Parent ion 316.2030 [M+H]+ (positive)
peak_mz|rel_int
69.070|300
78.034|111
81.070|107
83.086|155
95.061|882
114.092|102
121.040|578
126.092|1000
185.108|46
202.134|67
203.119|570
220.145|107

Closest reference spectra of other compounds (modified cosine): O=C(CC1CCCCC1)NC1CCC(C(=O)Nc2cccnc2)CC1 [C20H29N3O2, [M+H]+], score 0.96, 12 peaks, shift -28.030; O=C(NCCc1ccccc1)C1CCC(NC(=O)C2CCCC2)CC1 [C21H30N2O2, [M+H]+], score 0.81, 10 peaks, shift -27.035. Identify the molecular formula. C18H25N3O2. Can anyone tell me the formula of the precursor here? C18H26N3O2+. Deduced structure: O=C(Nc1cccnc1)C1CCC(NC(=O)C2CCCC2)CC1. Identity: 4-cyclopentaneamido-N-(pyridin-3-yl)cyclohexane-1-carboxamide. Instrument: Bruker timsTOF Pro 2. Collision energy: 40 eV. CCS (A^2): 181.5.
